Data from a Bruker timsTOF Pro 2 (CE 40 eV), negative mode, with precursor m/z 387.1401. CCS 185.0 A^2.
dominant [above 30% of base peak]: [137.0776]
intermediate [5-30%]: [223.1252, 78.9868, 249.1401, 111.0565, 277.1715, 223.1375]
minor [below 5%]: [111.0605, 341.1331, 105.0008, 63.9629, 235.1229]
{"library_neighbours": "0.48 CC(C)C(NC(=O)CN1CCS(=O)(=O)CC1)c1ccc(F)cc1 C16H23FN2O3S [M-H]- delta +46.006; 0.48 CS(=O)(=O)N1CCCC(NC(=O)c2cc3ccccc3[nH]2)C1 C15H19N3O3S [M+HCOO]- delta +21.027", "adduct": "[M+HCOO]-", "candidate_formulas": "C17H27O3PS (+0.1 ppm), C16H23FN2O3S (+1.6 ppm), C13H28Cl2N4S (+2.1 ppm), C15H28ClFO3S (-3.7 ppm), C13H27O8P (-7.2 ppm); 64 CHNOPSFCl formulas within 10 ppm", "formula": "C16H23FN2O3S", "precursor_ion": "C17H24FN2O5S-", "groups": "amide; sulfone; tertiary amine; benzene ring; aryl fluoride", "name": "N-[2-(1,1-dioxo-1lambda6-thiomorpholin-4-yl)ethyl]-2-(4-fluorophenyl)butanamide", "smiles": "c1cc(F)ccc1C(CC)C(=O)NCCN1CCS(=O)(=O)CC1"}
